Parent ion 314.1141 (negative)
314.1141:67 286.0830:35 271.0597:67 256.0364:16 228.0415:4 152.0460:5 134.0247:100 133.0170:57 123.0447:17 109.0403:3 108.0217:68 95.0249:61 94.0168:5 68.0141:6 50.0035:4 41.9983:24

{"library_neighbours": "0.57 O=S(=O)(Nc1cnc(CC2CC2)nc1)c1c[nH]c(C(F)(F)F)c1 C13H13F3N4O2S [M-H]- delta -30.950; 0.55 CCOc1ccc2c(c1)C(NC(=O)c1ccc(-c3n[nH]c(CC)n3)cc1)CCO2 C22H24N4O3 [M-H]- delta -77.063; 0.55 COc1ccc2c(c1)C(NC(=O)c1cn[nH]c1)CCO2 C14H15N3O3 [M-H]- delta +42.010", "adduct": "[M-H]-", "neutral_mass": "315.1219", "formula": "C16H17N3O4", "diagnostic_ions": "41.9983 = cyanate", "smiles": "c1cc(OC)cc2c1OCCC2NC(=O)c1cnc(OC)nc1", "name": "2-methoxy-N-[(4S)-6-methoxy-3,4-dihydro-2H-1-benzopyran-4-yl]pyrimidine-5-carboxamide", "instrument": "Orbitrap ID-X, MSn scans merged into one pseudo-MS2", "collision_energy": "stepped or merged NCE 20/30/40/60"}
